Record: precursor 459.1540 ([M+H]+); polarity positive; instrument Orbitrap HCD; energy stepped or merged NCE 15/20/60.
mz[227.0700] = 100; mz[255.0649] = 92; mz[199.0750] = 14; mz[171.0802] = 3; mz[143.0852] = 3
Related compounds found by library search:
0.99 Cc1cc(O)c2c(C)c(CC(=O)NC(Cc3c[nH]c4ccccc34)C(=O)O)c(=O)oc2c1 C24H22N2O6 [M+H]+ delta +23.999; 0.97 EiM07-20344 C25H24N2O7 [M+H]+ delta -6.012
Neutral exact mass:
458.1478
Which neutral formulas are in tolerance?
C23H26ClF3O4 (-1.0 ppm), C26H22N2O6 (-2.3 ppm), C14H20ClF5N10 (-3.0 ppm), C26H28ClFO2S (-3.3 ppm), C29H24ClFO2 (+4.0 ppm); 154 CHNOPSFCl formulas within 5 ppm
From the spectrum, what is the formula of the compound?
C26H22N2O6
Which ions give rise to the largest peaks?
255.0649 C15H11O4+, 227.0700 C14H11O3+, 199.0750 C13H11O2+
Which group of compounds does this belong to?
Phenylpropanoids and polyketides > Coumarins and derivatives > Furanocoumarins
Compound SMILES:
Cc1coc2cc3oc(=O)c(CC(=O)NC(Cc4c[nH]c5ccccc45)C(=O)O)c(C)c3cc12
Which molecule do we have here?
EiM07-29544
